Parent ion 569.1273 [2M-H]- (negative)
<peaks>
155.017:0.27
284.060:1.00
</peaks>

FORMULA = C12H15NO5S
PRECURSOR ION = C24H29N2O10S2-
GROUPS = carboxylic acid, alcohol, sulfonamide, benzene ring
SMILES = CC1(O)CN(S(=O)(=O)c2cccc(CC(=O)O)c2)C1
INSTRUMENT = Bruker timsTOF Pro 2
COLLISION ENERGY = 20 eV
CCS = 218.9
